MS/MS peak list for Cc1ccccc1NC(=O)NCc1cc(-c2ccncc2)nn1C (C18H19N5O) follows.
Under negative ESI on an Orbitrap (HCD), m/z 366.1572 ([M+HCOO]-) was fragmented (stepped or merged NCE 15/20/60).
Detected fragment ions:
44.9977; 86
54.0344; 85
106.0657; 622 (C7H8N-)
158.0718; 72 (C9H8N3-)
213.0773; 152 (C11H9N4O-)
231.0878; 52
320.1507; 999 (C18H18N5O-)
